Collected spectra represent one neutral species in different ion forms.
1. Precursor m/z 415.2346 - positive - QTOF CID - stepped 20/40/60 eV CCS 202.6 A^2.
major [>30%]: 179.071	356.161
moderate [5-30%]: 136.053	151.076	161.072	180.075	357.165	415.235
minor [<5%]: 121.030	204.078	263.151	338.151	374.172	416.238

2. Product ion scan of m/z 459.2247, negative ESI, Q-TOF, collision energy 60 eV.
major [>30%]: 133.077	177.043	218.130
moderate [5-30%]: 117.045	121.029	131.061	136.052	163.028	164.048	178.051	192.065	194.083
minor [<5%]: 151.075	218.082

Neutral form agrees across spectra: 414.2273 from 415.2346 as [M+H]+; 414.2265 from 459.2247 as [M+HCOO]-.
{"formula": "C22H30N4O4", "fragments": "from the [M+H]+ precursor, 356.161 C19H22N3O4+, 179.071 C10H11O3+, 161.072 C9H9N2O+, 151.076 C9H11O2+, 136.053 C6H6N3O+", "smiles": "O(C)c1cc(C)c(C(=O)NCC2CCn3ncc(C(=O)NC(C)C)c3C2)cc1OC"}
